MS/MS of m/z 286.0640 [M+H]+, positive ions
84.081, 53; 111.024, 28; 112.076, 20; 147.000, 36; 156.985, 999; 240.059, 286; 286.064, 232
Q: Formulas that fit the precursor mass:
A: C13H13ClFNO3 (-0.3 ppm), C7H14ClFN5O2P (+3.4 ppm), C15H12NO3P (+4.4 ppm); 20 CHNOPSFCl formulas within 5 ppm
Q: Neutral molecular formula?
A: C13H13ClFNO3
Q: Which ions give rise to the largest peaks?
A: 240.059 C12H12ClFNO+; 156.985 C7H3ClFO+; 84.081 C5H10N+
Q: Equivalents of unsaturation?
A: 7
Q: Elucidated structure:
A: CC1(C(=O)O)CCN(C(=O)c2ccc(Cl)cc2F)C1
Q: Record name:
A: 1-(4-chloro-2-fluorobenzoyl)-3-methylpyrrolidine-3-carboxylic acid
Q: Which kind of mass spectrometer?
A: Orbitrap ID-X
Q: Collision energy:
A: merged NCE 20/30/60
